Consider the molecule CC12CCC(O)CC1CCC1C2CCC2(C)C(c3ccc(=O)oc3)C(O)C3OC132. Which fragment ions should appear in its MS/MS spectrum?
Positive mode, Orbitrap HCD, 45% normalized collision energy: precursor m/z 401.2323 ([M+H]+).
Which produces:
m/z 107.0852; 100 | 105.0695; 67 | 159.1166; 61 | 81.0695; 57 | 93.0695; 51 | 401.2329; 50 | 121.1009; 49 | 145.1008; 47 | 119.0852; 46 | 133.1009; 46 | 121.0280; 44 | 147.1165; 42.
